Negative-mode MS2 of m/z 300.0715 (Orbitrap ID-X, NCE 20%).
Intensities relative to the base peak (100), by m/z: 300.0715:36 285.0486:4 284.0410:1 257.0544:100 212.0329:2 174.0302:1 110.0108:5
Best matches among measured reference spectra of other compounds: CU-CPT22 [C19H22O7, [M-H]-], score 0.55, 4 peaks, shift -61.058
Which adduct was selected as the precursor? [M-H]-
If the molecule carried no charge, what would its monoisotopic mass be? 301.0787
Neutral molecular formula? C11H10F3N5O2
Mass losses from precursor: CH3 (a methyl radical) to 285.0486
Write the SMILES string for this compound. COC(C(=O)Nc1nn[nH]n1)c1ccccc1C(F)(F)F
